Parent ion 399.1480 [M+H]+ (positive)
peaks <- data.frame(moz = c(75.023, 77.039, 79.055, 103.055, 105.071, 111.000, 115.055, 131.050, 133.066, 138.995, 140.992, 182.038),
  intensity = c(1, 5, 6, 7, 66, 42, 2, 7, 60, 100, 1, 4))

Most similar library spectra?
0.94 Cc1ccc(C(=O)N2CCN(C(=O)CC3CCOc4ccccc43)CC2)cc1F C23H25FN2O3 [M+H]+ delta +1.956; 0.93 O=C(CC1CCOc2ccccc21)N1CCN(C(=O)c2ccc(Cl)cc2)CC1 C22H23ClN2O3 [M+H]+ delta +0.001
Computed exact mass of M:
398.1397
Which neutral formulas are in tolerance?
C17H26ClF3N2OS (+0.2 ppm), C22H23ClN2O3 (+2.5 ppm), C13H24F5N2O4P (+3.4 ppm), C14H22ClF3N6O2 (-9.5 ppm), C17H26N4O3S2 (-9.8 ppm); 146 CHNOPSFCl formulas within 10 ppm
Chemical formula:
C22H23ClN2O3
Ion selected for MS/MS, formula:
C22H24ClN2O3+
Which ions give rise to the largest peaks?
138.995 C7H4ClO+; 133.066 C9H9O+; 131.050 C9H7O+; 111.000 C6H4Cl+; 105.071 C8H9+; 103.055 C8H7+; 79.055 C6H7+; 77.039 C6H5+
DBE:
12
What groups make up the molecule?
amide, benzene ring, piperazine, aryl chloride
Annotated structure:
O=C(CC1CCOc2ccccc21)N1CCN(C(=O)c2cccc(Cl)c2)CC1
What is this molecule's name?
1-[4-(3-chlorobenzoyl)piperazin-1-yl]-2-(3,4-dihydro-2H-1-benzopyran-4-yl)ethan-1-one
Instrument:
Bruker timsTOF Pro 2
Energy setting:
60 eV
Collision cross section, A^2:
195.7
